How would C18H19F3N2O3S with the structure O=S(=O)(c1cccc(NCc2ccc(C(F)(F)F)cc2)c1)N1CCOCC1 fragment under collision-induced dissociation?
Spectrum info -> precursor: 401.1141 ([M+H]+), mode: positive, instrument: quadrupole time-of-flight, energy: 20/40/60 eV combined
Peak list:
86.0601:9[C4H8NO+] 109.0452:11[C7H6F+] 159.0421:100[C8H6F3+] 181.0888:5 233.0573:4[C14H8F3+] 235.0601:4 241.0646:4 250.0841:28[C14H11F3N+] 314.0463:4[C14H11F3NO2S+] 361.1014:6[C18H18FN2O3S+] 381.1080:12[C18H19F2N2O3S+] 401.1146:25[C18H20F3N2O3S+]
CCS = 178.0
